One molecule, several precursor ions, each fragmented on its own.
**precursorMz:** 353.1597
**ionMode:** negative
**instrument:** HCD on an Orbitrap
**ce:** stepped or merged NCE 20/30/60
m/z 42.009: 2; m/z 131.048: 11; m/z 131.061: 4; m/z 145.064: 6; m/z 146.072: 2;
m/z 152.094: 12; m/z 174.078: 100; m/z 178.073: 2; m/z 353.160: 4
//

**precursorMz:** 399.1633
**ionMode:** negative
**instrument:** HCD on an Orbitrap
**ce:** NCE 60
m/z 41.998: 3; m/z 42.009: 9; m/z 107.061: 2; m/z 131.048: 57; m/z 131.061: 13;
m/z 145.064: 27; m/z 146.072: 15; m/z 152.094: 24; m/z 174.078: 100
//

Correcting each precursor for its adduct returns 354.1670 from 353.1597 as [M-H]-; 354.1651 from 399.1633 as [M+HCOO]-.
Identify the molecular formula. C15H18N10O
Interpreted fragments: from the [M-H]- precursor, 174.078 C8H8N5-; 152.094 C6H10N5-; 131.061 C8H7N2-
Putative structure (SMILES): Cc1nnnn1-c1cccc(NC(=O)NC2CCc3nnnn3CC2)c1
